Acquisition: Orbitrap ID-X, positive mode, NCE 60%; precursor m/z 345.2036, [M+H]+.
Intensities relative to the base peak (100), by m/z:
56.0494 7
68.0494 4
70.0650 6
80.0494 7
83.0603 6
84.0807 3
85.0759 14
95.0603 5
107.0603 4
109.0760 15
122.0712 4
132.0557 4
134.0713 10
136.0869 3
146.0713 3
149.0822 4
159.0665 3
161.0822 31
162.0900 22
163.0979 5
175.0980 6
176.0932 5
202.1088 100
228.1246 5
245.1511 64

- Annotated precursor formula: C17H25N6O2+
- Assign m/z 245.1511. C12H17N6+
- Identify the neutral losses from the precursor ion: C5H8O2 (C5H8O2 (Boc group as isobutene + CO2)) to 245.1511
- Neutral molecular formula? C17H24N6O2
- Candidate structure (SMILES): Cn1cc(-c2cncc(N3CCN(C(=O)OC(C)(C)C)CC3)n2)cn1
